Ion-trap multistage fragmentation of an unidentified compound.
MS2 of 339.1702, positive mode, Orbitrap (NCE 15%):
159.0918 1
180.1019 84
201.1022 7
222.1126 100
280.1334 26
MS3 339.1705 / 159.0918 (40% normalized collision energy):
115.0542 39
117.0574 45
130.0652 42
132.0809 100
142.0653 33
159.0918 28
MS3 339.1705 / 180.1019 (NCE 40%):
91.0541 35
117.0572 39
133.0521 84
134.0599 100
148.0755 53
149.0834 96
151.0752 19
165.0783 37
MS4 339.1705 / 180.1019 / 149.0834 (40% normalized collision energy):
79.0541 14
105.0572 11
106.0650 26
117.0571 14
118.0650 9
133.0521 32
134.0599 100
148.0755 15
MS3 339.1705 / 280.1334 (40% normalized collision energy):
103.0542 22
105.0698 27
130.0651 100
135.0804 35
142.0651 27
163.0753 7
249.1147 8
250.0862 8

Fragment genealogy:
C20H23N2O3+, minus C10H12O3 gives C10H11N2+
C20H23N2O3+, minus C10H9NO gives C10H14NO2+, minus CH3O gives C9H11NO+
C20H23N2O3+, minus C2H5NO gives C18H18NO2+
{"adduct": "[M+H]+", "formula": "C20H22N2O3", "smiles": "COc1cccc(C(CNC(C)=O)c2c[nH]c3ccccc23)c1OC"}
